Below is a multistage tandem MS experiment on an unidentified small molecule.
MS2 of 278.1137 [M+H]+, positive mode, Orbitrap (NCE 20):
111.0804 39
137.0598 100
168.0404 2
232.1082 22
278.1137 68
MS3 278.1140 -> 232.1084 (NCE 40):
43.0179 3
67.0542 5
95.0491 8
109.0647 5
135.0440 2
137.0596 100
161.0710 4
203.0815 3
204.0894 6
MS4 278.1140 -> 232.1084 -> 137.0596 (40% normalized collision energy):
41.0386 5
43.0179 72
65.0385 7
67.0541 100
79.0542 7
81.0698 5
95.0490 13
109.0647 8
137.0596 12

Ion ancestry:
C13H16N3O4+ -(CH2O2)-> C12H14N3O2+ -(C4H5N3)-> C8H9O2+
- Best-fit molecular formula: C13H15N3O4
- Report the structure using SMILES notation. OC(=O)Cn1cc(NC(=O)c2c(C)oc(C)c2C)cn1
- Proposed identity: 2-[4-(2,4,5-trimethylfuran-3-amido)-1H-pyrazol-1-yl]acetic acid
